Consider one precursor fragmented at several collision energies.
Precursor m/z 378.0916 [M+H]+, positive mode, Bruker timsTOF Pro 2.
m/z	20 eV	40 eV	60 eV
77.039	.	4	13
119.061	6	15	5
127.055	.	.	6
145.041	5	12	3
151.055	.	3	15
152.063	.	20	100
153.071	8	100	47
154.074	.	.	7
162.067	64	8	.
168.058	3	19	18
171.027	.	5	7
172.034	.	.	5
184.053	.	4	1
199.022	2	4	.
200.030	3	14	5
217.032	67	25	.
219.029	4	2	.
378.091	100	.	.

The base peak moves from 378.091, C20H16N3O3S+, at the lowest energy to 152.063, C12H8+, at the highest.
{"fragments": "217.032 C12H9O2S+, 162.067 C8H8N3O+, 153.071 C12H9+, 152.063 C12H8+, 151.055 C12H7+, 145.041 C8H5N2O+, 119.061 C7H7N2+, 77.039 C6H5+", "formula": "C20H15N3O3S", "smiles": "O=S(=O)(Nc1nnc(-c2ccccc2)o1)c1ccccc1-c1ccccc1", "name": "N-(5-phenyl-1,3,4-oxadiazol-2-yl)-[1,1'-biphenyl]-2-sulfonamide"}
